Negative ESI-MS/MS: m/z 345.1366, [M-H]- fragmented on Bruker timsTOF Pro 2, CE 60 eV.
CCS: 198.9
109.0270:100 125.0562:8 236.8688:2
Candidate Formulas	C17H19FN4O3 (-0.7 ppm), C14H23ClF4N2O (+1.1 ppm), C12H20ClFN8O (+1.8 ppm); 71 CHNOPSFCl formulas within 10 ppm
Formula	C17H19FN4O3
Smiles	Fc1ccc(C2CN(C(=O)Nc3cc(OC)ncn3)CC(C)O2)cc1
